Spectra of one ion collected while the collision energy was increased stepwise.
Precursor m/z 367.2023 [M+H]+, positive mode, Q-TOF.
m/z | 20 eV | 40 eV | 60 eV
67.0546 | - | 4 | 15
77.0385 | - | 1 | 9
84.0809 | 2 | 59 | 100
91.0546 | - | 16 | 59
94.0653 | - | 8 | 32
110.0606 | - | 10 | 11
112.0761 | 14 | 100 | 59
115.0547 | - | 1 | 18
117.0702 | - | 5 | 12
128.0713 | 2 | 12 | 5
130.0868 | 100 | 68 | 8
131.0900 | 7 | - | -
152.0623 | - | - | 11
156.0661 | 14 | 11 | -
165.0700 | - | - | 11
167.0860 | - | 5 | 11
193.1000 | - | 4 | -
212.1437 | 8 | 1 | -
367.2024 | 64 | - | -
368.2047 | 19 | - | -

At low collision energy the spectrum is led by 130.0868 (C6H12NO2+); at high energy, 84.0809 (C5H10N+) takes over.
{"formula": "C22H26N2O3", "smiles": "O=C(O)C1CCN(C(=O)NCCC(c2ccccc2)c2ccccc2)CC1", "name": "1-[(3,3-diphenylpropyl)carbamoyl]piperidine-4-carboxylic acid"}
